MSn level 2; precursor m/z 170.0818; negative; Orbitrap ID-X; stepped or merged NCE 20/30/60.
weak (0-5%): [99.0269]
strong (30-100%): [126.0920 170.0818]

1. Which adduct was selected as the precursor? [M-H]-
2. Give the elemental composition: C8H13NO3
3. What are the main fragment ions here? 126.0920 C7H12NO-
4. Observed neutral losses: CO2 (carbon dioxide) to 126.0920
5. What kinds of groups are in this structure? carboxylic acid, lactam
6. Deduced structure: CCN1C(=O)CCC1CC(=O)O
